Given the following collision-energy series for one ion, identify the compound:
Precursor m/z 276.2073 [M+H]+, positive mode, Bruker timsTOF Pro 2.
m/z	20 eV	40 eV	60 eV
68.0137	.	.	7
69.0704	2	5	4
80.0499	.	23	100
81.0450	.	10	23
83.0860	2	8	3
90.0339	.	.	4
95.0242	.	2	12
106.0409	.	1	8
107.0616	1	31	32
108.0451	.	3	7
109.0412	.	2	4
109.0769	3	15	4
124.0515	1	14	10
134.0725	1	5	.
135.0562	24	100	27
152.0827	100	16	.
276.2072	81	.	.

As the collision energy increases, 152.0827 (C7H10N3O+) gives way to 80.0499 (C5H6N+) as the dominant ion.
1. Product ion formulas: 152.0827 C7H10N3O+; 135.0562 C7H7N2O+; 124.0515 C5H6N3O+; 109.0769 C6H9N2+; 107.0616 C6H7N2+; 95.0242 C4H3N2O+; 81.0450 C4H5N2+; 80.0499 C5H6N+
2. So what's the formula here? C16H25N3O
3. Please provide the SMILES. CCCCC1CCCC1NC(=O)c1c[nH]nc1C1CC1
